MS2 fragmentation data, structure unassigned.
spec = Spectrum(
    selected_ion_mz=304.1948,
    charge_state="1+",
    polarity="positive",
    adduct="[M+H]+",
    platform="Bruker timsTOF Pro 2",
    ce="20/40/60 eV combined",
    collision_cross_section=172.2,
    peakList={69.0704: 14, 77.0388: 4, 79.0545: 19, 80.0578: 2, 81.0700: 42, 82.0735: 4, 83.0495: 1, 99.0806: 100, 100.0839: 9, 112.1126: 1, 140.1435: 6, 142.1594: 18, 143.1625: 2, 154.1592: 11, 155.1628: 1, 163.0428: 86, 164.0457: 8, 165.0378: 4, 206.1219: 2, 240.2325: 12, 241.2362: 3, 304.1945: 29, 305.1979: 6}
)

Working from [M+H]+: M = 304.1948 - 1.0073 = 303.1875 Da.
For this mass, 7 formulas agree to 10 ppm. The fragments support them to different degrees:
C13H23F2N5O +1.5 ppm, 86%
C15H29NO3S +2.3 ppm, 88%
C16H22FN5 +5.3 ppm, 33%
C13H26FN5S -5.8 ppm, 32%
C15H26FNO4 +9.7 ppm, 60%
C15H29NO3S is favoured by the fragmentation data (+2.3 ppm; RDBE 2).
Key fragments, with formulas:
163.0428 C6H11O3S+, loss of C9H19N
142.1594 C9H20N+, loss of C6H10O3S
99.0806 C6H11O+, loss of C9H19NO2S
81.0700 C6H9+, loss of C9H21NO3S
79.0545 C6H7+, loss of C9H23NO3S
So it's CCC(CC)C1CCN(S(=O)(=O)CC2CCOCC2)C1, which fits C15H29NO3S.
Stereochemical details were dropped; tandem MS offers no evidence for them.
